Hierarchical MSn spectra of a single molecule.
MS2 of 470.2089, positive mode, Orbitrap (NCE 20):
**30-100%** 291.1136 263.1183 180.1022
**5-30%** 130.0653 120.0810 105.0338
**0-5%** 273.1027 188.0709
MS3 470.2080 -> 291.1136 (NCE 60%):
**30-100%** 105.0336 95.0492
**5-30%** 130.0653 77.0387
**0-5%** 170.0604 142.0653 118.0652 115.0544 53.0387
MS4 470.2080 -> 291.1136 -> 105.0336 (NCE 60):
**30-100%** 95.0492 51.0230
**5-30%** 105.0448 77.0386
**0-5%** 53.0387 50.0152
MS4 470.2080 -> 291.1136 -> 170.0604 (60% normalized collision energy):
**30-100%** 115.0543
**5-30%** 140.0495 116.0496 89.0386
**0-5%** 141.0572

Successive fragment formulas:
C28H28N3O4+ -(C10H13NO2)-> C18H15N2O2+ -(C11H10N2O)-> C7H5O+
C28H28N3O4+ -(C10H13NO2)-> C18H15N2O2+ -(C7H7NO)-> C11H8NO+
adduct: [M+H]+
formula: C28H27N3O4
smiles: COC(=O)C(Cc1ccccc1)NC(=O)C(Cc1c[nH]c2ccccc12)NC(=O)c1ccccc1
